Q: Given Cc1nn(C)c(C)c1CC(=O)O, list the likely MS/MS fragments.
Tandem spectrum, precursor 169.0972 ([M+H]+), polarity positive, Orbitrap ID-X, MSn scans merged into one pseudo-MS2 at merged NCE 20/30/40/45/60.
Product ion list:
123.0915 100 C7H11N2+
169.0971 58 C8H13N2O2+
56.0494 40
82.0648 11
109.0759 10 C6H9N2+
97.0759 6 C5H9N2+
42.0338 3
125.1072 3 C7H13N2+
68.0492 3
83.0601 2
